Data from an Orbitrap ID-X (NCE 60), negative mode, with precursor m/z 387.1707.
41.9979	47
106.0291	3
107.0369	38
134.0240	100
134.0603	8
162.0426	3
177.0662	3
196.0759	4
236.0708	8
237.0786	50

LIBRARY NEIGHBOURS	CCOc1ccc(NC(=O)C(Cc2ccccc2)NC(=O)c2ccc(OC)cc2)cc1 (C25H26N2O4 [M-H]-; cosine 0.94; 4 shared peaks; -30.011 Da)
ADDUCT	[M-H]-
CANDIDATE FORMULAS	C24H24N2O3 (-1.8 ppm), C16H26ClFN6O2 (-2.6 ppm), C17H35ClFO2PS (+3.0 ppm), C16H31ClF2N2O2S (+4.4 ppm); 49 CHNOPSFCl formulas within 5 ppm
FORMULA	C24H24N2O3
PRECURSOR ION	C24H23N2O3-
FRAGMENTS	237.0786 C15H11NO2-; 236.0708 C15H10NO2-; 134.0240 C7H4NO2-; 107.0369 C6H5NO-; 41.9979 CNO-
DIAGNOSTIC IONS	41.9979 = cyanate
SMILES	COc1ccc(NC(=O)C(Cc2ccccc2)NC(=O)c2ccc(C)cc2)cc1
